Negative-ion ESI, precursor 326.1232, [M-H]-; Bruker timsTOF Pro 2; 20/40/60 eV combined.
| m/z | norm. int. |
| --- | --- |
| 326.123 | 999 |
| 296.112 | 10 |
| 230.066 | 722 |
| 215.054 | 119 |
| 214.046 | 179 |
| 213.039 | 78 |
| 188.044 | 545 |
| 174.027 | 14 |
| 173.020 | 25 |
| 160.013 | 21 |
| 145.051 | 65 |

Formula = C14H16F3N5O
Smiles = Cc1c(NC2C=CC(CO)C2)nn2c(C(F)(F)F)nnc2c1C
